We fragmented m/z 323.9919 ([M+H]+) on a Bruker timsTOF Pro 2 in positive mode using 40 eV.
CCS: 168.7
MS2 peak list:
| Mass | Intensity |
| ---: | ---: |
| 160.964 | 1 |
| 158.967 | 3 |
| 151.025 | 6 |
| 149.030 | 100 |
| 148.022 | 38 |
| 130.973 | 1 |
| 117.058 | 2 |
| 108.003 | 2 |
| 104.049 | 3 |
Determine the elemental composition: C14H10ClNO2S2
Annotated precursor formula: C14H11ClNO2S2+
Which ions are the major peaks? 158.967 C6H4ClOS+; 149.030 C8H7NS+; 148.022 C8H6NS+
Structure, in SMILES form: O=S(=O)(Cc1nc2ccccc2s1)c1ccc(Cl)cc1
Known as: 2-[(4-chlorobenzenesulfonyl)methyl]-1,3-benzothiazole
